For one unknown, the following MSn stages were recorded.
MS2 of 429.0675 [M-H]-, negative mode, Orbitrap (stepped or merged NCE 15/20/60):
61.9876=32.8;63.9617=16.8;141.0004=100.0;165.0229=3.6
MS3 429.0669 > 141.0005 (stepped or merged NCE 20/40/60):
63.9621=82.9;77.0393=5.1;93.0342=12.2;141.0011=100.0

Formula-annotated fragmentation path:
C21H18ClN2O4S- -(C15H13ClN2O2)-> C6H5O2S-
Top-ranked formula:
C21H19ClN2O4S
Resolved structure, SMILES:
c1ccccc1S(=O)(=O)NN=Cc1cccc(OC)c1OCc1cccc(Cl)c1
